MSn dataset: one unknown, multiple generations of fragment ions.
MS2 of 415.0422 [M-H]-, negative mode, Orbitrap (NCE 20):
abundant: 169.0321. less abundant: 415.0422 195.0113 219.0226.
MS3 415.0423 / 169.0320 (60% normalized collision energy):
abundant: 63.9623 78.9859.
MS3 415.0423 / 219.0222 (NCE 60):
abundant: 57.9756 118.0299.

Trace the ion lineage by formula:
C19H15N2O5S2-, minus C11H6N2O3S gives C8H9O2S-
C19H15N2O5S2-, minus C9H8O3S gives C10H7N2O2S-
Elemental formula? C19H16N2O5S2. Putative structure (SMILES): c1cc(-c2csc(NC(=O)CS(=O)(=O)c3ccc(C)cc3)n2)cc2c1OCO2.
